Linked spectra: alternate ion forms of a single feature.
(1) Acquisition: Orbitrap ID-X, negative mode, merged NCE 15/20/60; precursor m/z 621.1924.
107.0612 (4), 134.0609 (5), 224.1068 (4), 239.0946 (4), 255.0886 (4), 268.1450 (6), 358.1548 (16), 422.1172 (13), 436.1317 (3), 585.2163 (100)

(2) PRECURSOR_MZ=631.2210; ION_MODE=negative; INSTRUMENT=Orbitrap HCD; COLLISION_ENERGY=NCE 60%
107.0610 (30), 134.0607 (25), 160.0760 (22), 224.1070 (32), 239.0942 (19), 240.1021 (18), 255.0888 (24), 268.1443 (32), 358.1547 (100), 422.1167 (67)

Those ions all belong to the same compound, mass 586.2230 from 621.1924 as [M+Cl]-, 586.2228 from 631.2210 as [M+HCOO]-.
Provide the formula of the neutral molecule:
C32H34N4O5S
Label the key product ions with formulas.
from the [M+HCOO]- precursor, 422.1167 C22H20N3O4S-, 268.1443 C16H18N3O-, 160.0760 C10H10NO-, 134.0607 C8H8NO-, 107.0610 C6H7N2-
Which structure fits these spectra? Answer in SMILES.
COc1ccc(-c2cccc(C(=O)N(C)C)c2)cc1S(=O)(=O)Nc1cccc(NCCNC(=O)c2cccc(C)c2)c1
Can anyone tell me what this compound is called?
Orexin 2 Receptor Agonist
